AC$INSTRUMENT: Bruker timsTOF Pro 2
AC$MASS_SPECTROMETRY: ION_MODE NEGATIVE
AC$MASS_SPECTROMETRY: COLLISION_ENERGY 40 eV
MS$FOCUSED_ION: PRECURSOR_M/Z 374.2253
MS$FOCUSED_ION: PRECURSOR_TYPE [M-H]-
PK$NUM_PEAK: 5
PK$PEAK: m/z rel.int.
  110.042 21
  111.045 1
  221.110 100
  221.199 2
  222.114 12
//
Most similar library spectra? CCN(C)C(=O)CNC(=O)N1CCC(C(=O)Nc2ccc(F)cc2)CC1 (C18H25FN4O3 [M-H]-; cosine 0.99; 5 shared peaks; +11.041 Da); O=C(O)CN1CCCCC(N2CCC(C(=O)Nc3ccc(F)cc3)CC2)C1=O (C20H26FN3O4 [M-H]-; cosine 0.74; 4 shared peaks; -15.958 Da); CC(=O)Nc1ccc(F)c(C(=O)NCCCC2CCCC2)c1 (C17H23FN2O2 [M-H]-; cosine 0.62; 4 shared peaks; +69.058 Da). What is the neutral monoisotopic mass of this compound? 375.2322. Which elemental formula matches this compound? C21H30FN3O2. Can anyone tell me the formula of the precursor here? C21H29FN3O2-. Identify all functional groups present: amide; urea; benzene ring; piperidine; aryl fluoride. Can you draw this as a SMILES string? CC1CCC(CNC(=O)N2CCC(C(=O)Nc3cccc(F)c3)CC2)CC1.
